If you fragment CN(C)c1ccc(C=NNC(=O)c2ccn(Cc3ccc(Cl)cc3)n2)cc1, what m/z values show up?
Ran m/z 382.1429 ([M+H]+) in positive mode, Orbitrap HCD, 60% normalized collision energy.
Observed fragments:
(42.0339,7)
(77.0387,4)
(79.0544,9)
(91.0543,7)
(105.0578,7)
(120.0812,15)
(125.0157,100)
(131.0607,4)
(132.0687,11)
(145.0767,16)
(146.0842,11)
(147.0922,41)
(184.0645,4)
(219.0327,5)
